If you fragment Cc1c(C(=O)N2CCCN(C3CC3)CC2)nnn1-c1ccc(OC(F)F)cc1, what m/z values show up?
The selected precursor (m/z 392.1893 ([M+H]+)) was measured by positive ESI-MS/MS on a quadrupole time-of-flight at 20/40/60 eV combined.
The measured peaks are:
  159.0684 ... 59
  176.0714 ... 132
  184.0580 ... 157
  196.0577 ... 85
  224.0559 ... 252
  226.0701 ... 186
  321.1177 ... 80 "C15H15F2N4O2+"
  392.1911 ... 999 "C19H24F2N5O2+"
